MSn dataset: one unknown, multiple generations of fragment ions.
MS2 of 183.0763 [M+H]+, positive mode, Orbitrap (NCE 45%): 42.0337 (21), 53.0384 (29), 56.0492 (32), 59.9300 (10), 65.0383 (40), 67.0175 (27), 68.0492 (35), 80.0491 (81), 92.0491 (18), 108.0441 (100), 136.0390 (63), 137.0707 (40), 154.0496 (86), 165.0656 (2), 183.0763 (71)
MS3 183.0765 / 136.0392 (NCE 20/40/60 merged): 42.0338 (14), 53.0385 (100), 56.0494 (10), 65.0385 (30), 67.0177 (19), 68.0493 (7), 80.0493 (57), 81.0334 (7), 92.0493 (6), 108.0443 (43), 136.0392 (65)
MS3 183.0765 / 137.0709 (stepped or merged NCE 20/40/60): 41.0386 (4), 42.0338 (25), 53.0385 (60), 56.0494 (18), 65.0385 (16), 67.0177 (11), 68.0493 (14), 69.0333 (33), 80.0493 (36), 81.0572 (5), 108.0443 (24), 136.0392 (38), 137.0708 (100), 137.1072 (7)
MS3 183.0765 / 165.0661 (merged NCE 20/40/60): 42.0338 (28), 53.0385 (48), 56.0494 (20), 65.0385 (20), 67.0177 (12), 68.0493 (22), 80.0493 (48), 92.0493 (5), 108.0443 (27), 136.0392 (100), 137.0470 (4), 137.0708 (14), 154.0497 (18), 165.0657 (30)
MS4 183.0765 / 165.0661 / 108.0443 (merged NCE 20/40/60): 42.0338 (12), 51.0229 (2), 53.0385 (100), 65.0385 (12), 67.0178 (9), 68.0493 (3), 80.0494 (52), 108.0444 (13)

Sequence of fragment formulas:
C8H11N2O3+, minus CH5NO gives C7H6NO2+
C8H11N2O3+, minus CH2O2 gives C7H9N2O+
C8H11N2O3+, minus H2O gives C8H9N2O2+, minus C2H3NO gives C6H6NO+
{"formula": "C8H10N2O3", "smiles": "O=c1c(C(=O)O)c(C)c(C)nn1C"}
